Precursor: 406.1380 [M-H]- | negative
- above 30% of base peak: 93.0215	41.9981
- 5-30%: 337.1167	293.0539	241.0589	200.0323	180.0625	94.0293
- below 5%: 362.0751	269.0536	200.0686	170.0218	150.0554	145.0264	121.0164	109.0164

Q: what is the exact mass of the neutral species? 407.1457. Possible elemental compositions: C20H20F3N3O3 (-1.0 ppm), C13H20F3N9OS (-2.7 ppm), C11H23F2N5O9 (-2.7 ppm), C13H17F4N9O2 (+2.8 ppm); 76 CHNOPSFCl formulas within 5 ppm. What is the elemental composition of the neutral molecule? C20H20F3N3O3. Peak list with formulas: 241.0589 C11H8F3N2O-, 93.0215 C5H3NO-, 41.9981 CNO-. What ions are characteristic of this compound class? 41.9981 = cyanate. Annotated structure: CC(C)Oc1cncc(C(=O)N2CCNC(=O)C2c2ccc(C(F)(F)F)cc2)c1. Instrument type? Orbitrap ID-X. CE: NCE 45.
